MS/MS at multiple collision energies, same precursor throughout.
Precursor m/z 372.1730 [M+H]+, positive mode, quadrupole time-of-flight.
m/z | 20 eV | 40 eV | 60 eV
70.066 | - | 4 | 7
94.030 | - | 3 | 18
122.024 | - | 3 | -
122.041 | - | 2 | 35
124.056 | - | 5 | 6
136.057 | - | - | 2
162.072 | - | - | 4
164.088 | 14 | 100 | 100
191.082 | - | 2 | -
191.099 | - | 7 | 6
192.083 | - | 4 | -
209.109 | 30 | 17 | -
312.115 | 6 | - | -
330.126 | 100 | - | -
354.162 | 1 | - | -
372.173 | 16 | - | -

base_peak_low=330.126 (C17H17FN3O3+); base_peak_high=164.088 (C10H11FN+)
{"fragments": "330.126 C17H17FN3O3+; 209.109 C11H14FN2O+; 164.088 C10H11FN+; 122.041 C7H5FN+", "formula": "C20H22FN3O3", "smiles": "CC(C)Oc1cccnc1C(=O)NC1CCCN(c2ccccc2F)C1=O"}
